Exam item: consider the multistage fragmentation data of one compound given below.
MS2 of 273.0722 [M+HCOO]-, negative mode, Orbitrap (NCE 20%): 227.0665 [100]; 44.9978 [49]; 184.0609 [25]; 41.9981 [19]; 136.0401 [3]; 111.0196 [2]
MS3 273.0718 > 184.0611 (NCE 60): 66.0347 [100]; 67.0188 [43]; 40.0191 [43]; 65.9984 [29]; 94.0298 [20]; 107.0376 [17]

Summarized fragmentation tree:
C10H13N2O7- -(C2H3NO3)-> C8H10NO4-
Empirical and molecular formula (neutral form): C9H12N2O5
Predicted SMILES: O=c1ccn(C2CC(O)C(CO)O2)c(=O)[nH]1
Compound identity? 2'-DEOXYURIDINE
